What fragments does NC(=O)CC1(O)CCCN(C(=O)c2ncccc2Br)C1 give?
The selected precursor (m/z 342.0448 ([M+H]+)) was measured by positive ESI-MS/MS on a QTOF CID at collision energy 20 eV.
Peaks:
m/z 124.077;7% / 141.103;8% / 183.940;9% / 200.967;7% / 212.967;11% / 279.013;37% / 281.029;6% / 306.025;11% / 307.008;100% / 324.035;94% / 342.046;48%
CCS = 163.4
